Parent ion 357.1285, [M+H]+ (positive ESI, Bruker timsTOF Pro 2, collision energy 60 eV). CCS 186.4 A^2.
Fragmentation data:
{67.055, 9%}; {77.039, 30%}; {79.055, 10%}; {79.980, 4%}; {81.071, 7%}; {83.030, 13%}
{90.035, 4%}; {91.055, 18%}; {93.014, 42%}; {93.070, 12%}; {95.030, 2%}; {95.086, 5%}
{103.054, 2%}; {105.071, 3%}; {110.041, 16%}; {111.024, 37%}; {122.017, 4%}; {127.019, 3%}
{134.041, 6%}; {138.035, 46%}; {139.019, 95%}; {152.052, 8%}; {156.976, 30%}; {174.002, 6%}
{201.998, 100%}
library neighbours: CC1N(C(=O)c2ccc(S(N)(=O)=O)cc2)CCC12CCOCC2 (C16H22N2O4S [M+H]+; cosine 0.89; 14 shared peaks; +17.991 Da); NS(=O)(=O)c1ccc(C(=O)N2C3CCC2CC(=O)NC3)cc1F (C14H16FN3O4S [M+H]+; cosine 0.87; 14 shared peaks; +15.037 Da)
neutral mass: 356.1206
formula: C16H21FN2O4S
smiles: CC1N(C(=O)c2ccc(S(N)(=O)=O)c(F)c2)CCC12CCOCC2
